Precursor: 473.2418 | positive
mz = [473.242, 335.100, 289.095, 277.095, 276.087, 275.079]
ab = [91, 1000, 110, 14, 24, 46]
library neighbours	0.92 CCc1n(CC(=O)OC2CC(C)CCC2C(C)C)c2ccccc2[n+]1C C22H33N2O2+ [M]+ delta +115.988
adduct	[M]+
formula	C27H32F3N2O2+
precursor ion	C27H32F3N2O2+
fragments	335.100 C17H14F3N2O2+, 289.095 C16H12F3N2+, 275.079 C15H10F3N2+
smiles	CC1CCC(C(C)C)C(OC(=O)Cn2c(-c3cccc(C(F)(F)F)c3)[n+](C)c3ccccc32)C1
instrument	Orbitrap ID-X
collision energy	NCE 20/30/60 merged
